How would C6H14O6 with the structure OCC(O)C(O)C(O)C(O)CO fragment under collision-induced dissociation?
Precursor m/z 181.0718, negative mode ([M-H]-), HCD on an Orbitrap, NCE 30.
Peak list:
55.018 8
59.013 75
71.013 71
73.029 7
83.013 10
85.029 12
89.024 49
101.024 100
113.024 7
119.034 6
163.060 14
181.071 26
